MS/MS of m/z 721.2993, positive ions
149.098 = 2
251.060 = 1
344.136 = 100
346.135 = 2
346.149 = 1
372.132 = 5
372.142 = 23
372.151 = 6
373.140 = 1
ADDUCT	[2M+Na]+
FORMULA	C19H19N5O2
GROUPS	amide, benzene ring, pyrimidine, alkyne
SMILES	n12c(nc3ccc(NC(=O)CCC4(CCC#C)N=N4)cc3c1=O)CCC2
INSTRUMENT	Bruker timsTOF Pro 2
COLLISION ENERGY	40 eV
CCS	252.2
